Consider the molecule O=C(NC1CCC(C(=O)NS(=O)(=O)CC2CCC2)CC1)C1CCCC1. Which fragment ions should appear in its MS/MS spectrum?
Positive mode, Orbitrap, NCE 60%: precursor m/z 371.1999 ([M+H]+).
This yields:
41.0385 0.074 C3H5+ / 55.0540 0.059 C4H7+ / 69.0696 1.000 C5H9+ / 81.0696 0.155 C6H9+ / 83.0852 0.117 C6H11+ / 108.0805 0.039 C7H10N+ / 114.0910 0.025 C6H12NO+ / 126.0910 0.944 C7H12NO+
